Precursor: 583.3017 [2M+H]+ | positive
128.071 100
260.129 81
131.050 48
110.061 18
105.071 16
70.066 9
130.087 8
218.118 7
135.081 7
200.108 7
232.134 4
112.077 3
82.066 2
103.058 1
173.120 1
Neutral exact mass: 291.1471. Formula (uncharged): C16H21NO4. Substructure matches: carboxylic acid, amide, methoxy, benzene ring, pyrrolidine. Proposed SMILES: COCc1cccc(CC(=O)N2CCCC2CC(=O)O)c1. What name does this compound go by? 2-(1-{2-[3-(methoxymethyl)phenyl]acetyl}pyrrolidin-2-yl)acetic acid. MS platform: Bruker timsTOF Pro 2. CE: 60 eV. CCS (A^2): 222.0.
